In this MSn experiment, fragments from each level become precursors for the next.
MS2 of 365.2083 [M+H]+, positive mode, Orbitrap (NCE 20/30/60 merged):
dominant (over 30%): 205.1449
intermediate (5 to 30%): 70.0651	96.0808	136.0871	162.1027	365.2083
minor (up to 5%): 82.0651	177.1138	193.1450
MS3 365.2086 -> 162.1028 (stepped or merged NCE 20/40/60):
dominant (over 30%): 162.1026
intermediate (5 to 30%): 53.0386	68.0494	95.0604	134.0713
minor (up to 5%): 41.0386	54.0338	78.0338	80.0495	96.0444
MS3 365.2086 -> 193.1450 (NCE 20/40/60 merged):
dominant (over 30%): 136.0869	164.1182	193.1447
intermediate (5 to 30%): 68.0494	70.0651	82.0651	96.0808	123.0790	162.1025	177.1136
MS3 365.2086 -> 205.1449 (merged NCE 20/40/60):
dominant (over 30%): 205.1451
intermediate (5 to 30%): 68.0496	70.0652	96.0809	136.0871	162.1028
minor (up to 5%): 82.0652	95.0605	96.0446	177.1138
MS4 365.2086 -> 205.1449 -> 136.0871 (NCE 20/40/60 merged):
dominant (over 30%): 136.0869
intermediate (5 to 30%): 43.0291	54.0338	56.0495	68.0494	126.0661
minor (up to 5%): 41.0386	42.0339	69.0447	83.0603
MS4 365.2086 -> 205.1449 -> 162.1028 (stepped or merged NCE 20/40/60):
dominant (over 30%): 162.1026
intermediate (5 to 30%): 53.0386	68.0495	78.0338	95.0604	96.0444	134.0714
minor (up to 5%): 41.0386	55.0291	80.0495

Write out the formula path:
C20H25N6O+ -(C11H13N3O)-> C9H12N3+
C20H25N6O+ -(C10H8N2O)-> C10H17N4+
C20H25N6O+ -(C9H8N2O)-> C11H17N4+ -(C4H7N)-> C7H10N3+
C20H25N6O+ -(C9H8N2O)-> C11H17N4+ -(C2H5N)-> C9H12N3+
What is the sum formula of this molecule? C20H24N6O
Give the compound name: 3-(5-cyclopropyl-1H-1,2,4-triazol-3-yl)-1-[2-(3-phenyl-1,2,4-oxadiazol-5-yl)ethyl]piperidine
Which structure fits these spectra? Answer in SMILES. c1ccc(-c2noc(CCN3CCCC(c4n[nH]c(C5CC5)n4)C3)n2)cc1
